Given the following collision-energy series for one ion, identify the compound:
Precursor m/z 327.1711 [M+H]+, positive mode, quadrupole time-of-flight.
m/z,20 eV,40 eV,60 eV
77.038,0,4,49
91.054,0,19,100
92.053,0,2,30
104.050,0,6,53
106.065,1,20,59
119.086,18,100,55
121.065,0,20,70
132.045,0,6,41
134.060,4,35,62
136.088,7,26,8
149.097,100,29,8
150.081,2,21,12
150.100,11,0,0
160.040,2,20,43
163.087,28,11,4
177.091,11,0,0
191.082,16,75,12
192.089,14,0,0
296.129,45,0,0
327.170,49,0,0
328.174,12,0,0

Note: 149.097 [C10H13O+] is the top peak at low CE, replaced by 91.054 [C7H7+] once the energy is high.
Major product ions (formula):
296.129 C18H18NO3+, 192.089 C10H12N2O2+, 191.082 C10H11N2O2+, 177.091 C11H13O2+, 163.087 C9H11N2O+, 160.040 C9H6NO2+, 149.097 C10H13O+, 136.088 C9H12O+
Neutral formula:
C19H22N2O3
Structure, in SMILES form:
CNC(=O)c1cccc(NC(=O)COc2c(C)ccc(C)c2C)c1
